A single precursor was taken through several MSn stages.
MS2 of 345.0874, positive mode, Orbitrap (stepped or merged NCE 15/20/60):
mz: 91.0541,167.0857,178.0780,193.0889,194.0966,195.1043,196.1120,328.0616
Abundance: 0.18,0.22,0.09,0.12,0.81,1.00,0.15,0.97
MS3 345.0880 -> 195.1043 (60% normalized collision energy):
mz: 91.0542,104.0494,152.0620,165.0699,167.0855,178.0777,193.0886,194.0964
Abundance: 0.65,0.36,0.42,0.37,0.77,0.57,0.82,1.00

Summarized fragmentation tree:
C15H16F3N2O2S+ -(CH3F3NO2S)-> C14H13N+
Adduct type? [M+H]+
Based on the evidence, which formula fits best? C15H15F3N2O2S
Deduced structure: NC(c1ccccc1)C(NS(=O)(=O)C(F)(F)F)c1ccccc1
